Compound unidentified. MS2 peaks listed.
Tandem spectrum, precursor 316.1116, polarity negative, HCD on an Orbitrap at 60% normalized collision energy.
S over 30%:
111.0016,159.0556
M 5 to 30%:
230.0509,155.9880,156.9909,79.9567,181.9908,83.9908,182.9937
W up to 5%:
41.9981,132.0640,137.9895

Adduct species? [M-H]-. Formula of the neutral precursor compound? C16H19N3O2S. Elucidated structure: O1CCN(Cc2cnc(NC(=O)c3cccc(C)c3)s2)CC1. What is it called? 3-methyl-N-[5-(4-morpholinylmethyl)-1,3-thiazol-2-yl]benzamide.
